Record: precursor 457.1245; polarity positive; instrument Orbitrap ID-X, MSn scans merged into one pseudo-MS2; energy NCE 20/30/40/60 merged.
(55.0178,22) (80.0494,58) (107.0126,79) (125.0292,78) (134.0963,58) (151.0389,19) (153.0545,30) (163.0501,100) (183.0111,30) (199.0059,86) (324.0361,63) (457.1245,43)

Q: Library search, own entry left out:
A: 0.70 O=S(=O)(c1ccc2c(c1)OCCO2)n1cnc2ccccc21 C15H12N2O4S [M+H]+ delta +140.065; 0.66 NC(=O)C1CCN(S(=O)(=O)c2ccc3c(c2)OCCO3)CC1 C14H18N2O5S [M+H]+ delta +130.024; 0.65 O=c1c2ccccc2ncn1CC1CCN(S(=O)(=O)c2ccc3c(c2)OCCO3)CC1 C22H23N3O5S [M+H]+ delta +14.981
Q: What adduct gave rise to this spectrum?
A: [M+H]+
Q: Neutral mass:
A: 456.1177
Q: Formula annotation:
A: C23H24N2O4S2
Q: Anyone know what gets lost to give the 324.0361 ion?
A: C9H11N
Q: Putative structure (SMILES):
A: O=S(=O)(NCC(c1ccsc1)N1CCc2ccccc2C1)c1ccc2c(c1)OCCO2
